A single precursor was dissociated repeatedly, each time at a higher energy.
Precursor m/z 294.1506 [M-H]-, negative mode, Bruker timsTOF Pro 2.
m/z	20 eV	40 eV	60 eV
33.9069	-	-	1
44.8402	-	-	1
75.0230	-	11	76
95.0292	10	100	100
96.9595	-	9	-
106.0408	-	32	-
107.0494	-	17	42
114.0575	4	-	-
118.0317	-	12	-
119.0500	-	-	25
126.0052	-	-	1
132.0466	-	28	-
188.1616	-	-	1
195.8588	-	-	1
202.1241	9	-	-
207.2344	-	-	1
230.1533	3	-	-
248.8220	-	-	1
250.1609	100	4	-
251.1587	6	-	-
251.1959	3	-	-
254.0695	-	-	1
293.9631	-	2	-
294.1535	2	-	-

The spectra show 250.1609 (C15H21FNO-) as the strongest signal at low energy, with 95.0292 (C6H4F-) taking its place at high energy.
1. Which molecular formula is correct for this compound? C16H22FNO3
2. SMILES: CCCC1(CO)CCN(C(C(=O)O)c2ccccc2F)C1
3. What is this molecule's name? 2-(2-fluorophenyl)-2-[3-(hydroxymethyl)-3-propylpyrrolidin-1-yl]acetic acid
